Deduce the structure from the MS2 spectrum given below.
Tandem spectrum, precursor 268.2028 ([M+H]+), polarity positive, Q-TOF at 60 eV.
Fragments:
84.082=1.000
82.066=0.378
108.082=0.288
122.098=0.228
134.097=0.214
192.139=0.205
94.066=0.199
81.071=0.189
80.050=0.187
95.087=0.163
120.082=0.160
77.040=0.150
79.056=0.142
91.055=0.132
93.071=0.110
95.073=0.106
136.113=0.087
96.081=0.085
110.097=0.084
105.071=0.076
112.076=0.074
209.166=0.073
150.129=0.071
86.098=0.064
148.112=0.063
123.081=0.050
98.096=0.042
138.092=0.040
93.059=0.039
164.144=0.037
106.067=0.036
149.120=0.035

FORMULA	C14H25N3O2
RDBE	4
GROUPS	amide; lactam; tertiary amine; piperidine
NAME	3-{1'-methyl-2'-oxo-[1,3'-bipiperidin]-4-yl}propanamide
SMILES	CN1CCCC(N2CCC(CCC(N)=O)CC2)C1=O
